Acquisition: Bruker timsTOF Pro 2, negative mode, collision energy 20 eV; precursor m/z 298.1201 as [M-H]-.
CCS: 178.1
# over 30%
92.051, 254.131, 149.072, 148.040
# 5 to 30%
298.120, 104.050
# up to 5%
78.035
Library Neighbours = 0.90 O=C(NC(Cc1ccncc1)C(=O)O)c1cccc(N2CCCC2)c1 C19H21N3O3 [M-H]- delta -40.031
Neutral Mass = 299.1270
Formula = C16H17N3O3
Groups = carboxylic acid; amide; pyridine
Smiles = CCc1ccnc(C(=O)NC(Cc2ccncc2)C(=O)O)c1
